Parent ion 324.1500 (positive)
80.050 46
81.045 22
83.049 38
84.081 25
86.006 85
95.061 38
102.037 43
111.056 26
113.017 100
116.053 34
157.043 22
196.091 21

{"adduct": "[M+H]+", "formula": "C14H21N5O2S", "fragments": "196.091 C9H14N3S+; 111.056 C5H7N2O+; 95.061 C5H7N2+; 84.081 C5H10N+; 83.049 C5H7O+; 81.045 C4H5N2+; 80.050 C5H6N+", "rdbe": "7", "smiles": "Cc1noc(C2CCC(CNc3nc(C(C)(C)C)ns3)O2)n1", "instrument": "Bruker timsTOF Pro 2", "collision_energy": "60 eV", "ccs": "171.9"}
